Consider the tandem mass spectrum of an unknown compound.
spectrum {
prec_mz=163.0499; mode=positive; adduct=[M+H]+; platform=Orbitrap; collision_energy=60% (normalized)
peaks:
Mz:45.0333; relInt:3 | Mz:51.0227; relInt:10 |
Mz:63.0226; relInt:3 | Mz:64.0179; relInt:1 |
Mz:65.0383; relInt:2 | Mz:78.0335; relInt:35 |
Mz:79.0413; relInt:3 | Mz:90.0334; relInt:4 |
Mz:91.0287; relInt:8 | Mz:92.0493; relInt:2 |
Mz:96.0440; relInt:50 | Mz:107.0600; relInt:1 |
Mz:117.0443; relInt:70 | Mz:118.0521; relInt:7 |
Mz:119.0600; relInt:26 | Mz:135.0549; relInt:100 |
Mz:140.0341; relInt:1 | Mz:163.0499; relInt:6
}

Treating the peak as [M+H]+ leaves a neutral of 163.0499 - 1.0073 = 162.0426 Da.
Only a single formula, C8H6N2O2, lies within 5 ppm of the measured mass (-1.9 ppm, RDBE 7).
Identify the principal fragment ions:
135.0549 C7H7N2O+, loss of carbon monoxide (CO)
119.0600 C7H7N2+, loss of carbon dioxide (CO2)
118.0521 C7H6N2+, loss of CHO2
117.0443 C7H5N2+, loss of formic acid (or H2O + CO) (CH2O2)
Structural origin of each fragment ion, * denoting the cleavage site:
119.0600 *c1ccc2nccn2c1
118.0521 *c1ccc2nccn2c1
117.0443 *c1ccc2nccn2c1
Hit: Imidazo[1,2-a]pyridine-6-carboxylic acid, C8H6N2O2, O=C(O)c1ccc2nccn2c1
